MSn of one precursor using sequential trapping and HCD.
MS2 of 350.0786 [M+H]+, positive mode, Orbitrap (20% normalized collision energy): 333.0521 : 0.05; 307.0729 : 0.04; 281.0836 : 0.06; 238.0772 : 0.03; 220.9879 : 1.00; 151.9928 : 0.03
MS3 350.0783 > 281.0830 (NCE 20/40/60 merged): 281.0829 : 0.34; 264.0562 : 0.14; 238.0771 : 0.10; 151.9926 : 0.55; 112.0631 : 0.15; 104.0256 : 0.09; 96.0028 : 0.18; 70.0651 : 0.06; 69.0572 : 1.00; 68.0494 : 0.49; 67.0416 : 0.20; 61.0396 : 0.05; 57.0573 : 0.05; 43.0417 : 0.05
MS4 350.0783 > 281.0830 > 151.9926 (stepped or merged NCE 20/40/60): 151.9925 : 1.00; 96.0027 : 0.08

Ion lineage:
C13H15F3N3O3S+ -(CF3)-> C12H15N3O3S+ -(C5H11N3O)-> C7H4O2S+
Predicted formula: C13H14F3N3O3S. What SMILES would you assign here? NC(=O)NC1CCN(C(=O)c2ccccc2[S+]([O-])C(F)(F)F)C1.
